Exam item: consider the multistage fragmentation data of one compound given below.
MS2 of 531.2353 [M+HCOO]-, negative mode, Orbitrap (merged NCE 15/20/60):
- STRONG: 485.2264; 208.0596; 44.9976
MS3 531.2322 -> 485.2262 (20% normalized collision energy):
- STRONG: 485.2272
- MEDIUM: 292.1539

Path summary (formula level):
C27H35N2O9- -(CH2O2)-> C26H33N2O7-
Formula:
C26H34N2O7
Which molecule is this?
N-[(3,5-DIMETHOXYPHENYL)METHYL]-4-METHYL-1-(3,4,5-TRIMETHOXYBENZOYL)PIPERIDINE-4-CARBOXAMIDE
Structure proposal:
COc1cc(CNC(=O)C2(C)CCN(C(=O)c3cc(OC)c(OC)c(OC)c3)CC2)cc(OC)c1
